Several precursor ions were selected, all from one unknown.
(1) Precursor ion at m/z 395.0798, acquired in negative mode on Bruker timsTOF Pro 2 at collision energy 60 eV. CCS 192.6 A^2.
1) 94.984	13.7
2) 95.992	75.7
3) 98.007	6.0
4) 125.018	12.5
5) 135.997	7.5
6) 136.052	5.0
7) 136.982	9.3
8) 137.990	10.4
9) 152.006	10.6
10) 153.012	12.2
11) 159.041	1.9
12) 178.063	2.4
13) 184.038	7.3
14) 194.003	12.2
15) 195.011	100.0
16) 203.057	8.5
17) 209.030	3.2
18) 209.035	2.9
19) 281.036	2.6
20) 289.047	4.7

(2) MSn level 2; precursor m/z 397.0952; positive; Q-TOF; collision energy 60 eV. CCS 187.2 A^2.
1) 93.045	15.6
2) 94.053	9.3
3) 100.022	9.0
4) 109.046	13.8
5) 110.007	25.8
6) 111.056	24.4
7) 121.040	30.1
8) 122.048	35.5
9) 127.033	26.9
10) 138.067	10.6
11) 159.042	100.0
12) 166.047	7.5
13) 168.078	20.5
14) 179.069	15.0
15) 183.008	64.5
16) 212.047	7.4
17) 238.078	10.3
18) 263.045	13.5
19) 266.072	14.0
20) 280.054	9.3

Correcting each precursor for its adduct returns 396.0871 from 395.0798 as [M-H]-; 396.0879 from 397.0952 as [M+H]+.
Predicted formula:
C17H15F3N4O2S
Write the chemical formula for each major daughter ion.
from the [M+H]+ precursor, 280.054 C15H10N3OS+, 159.042 C8H6F3+, 138.067 C6H8N3O+, 94.053 C5H6N2+
Propose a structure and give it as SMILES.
Cn1c(N)c(-c2csc(Cc3cccc(C(F)(F)F)c3)n2)c(=O)n(C)c1=O
